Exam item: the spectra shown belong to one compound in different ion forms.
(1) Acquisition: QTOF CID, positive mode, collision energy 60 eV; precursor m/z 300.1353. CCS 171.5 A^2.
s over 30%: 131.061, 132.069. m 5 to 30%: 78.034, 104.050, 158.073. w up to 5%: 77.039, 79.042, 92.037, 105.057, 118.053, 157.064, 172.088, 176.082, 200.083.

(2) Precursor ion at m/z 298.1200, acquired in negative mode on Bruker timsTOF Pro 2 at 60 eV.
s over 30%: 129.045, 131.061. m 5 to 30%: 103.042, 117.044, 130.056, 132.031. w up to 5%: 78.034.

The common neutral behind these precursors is 299.1280 from 300.1353 as [M+H]+, 299.1273 from 298.1200 as [M-H]-.
FORMULA: C16H17N3O3
FRAGMENTS: from the [M-H]- precursor, 131.061 C8H7N2-, 129.045 C8H5N2-, 117.044 C7H5N2-, 78.034 C5H4N-
SMILES: Cc1cn2cc(C(=O)NC3CC3C3CC3C(=O)O)ccc2n1
